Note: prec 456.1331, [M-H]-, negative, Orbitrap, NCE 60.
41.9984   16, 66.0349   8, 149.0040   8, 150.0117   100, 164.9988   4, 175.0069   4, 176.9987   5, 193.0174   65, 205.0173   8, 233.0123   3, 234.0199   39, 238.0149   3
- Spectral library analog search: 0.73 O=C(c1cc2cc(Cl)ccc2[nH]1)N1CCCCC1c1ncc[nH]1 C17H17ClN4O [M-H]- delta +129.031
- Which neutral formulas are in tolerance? C23H24ClN3O5 (-0.2 ppm), C11H24ClF4N9O2S (+1.2 ppm), C10H24F4N9O3PS (+1.6 ppm), C15H27F4NO8S (+2.2 ppm); 132 CHNOPSFCl formulas within 5 ppm
- What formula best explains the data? C23H24ClN3O5
- Notable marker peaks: 41.9984 = cyanate
- Which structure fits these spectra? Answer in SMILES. O=C(NC(Cc1ccccc1)C(O)C(=O)N1CC(O)C(O)C1)c1cc2cc(Cl)ccc2[nH]1
- What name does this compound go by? Ingliforib
